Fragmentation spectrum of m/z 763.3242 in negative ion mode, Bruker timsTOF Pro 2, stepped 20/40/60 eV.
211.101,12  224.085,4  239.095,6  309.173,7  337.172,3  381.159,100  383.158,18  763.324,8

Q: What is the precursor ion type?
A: [2M-H]-
Q: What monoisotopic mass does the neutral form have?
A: 382.1659
Q: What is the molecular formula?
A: C19H27ClN2O4
Q: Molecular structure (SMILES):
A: c1(C(=O)N(CC(=O)O)C(C)CC)cc(NC(=O)CC(C)(C)C)ccc1Cl
Q: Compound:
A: 2-[N-(butan-2-yl)-1-[2-chloro-5-(3,3-dimethylbutanamido)phenyl]formamido]acetic acid
